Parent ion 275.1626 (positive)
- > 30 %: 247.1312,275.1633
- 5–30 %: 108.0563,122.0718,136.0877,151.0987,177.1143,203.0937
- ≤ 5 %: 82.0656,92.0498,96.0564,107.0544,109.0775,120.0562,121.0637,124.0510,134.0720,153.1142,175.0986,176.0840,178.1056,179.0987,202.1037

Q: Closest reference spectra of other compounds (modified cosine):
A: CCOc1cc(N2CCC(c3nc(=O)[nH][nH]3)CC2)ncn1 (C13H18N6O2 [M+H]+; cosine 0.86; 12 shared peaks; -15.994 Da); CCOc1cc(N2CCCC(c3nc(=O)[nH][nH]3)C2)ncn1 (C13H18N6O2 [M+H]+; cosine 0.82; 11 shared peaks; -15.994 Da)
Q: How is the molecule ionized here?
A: [M+H]+
Q: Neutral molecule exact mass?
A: 274.1542
Q: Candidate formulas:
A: C12H23ClN4O (-2.6 ppm), C13H18N6O (+4.1 ppm), C15H24F2S (-4.9 ppm), C8H18F4N6 (+8.8 ppm), C14H23FO4 (-9.9 ppm); 15 CHNOPSFCl formulas within 10 ppm
Q: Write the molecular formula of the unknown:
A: C13H18N6O
Q: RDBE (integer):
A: 8
Q: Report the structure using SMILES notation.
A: CCOc1cc(N2CCC(c3nnc[nH]3)CC2)ncn1
Q: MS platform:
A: Bruker timsTOF Pro 2
Q: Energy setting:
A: stepped 20/40/60 eV
Q: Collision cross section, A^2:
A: 166.8
